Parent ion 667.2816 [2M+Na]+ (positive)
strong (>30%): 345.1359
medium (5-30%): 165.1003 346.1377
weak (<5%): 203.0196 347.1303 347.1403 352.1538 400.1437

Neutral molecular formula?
C15H22N4O2S
Name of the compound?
3-acetamido-N-[6-(ethylsulfanyl)pyridin-3-yl]piperidine-1-carboxamide
Proposed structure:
CCSc1ccc(NC(=O)N2CCCC(NC(C)=O)C2)cn1
Instrument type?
Bruker timsTOF Pro 2
Which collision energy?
60 eV
CCS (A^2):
247.2
